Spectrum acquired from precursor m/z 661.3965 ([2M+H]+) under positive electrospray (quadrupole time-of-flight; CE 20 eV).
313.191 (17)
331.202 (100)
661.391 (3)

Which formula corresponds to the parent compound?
C19H26N2O3
Annotate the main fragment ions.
331.202 C19H27N2O3+; 313.191 C19H25N2O2+
Name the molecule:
1-{[3-(4-hydroxy-4-methylazepane-1-carbonyl)phenyl]methyl}pyrrolidin-2-one
Any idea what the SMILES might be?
C1CC(C)(O)CCCN1C(=O)c1cccc(CN2CCCC2=O)c1
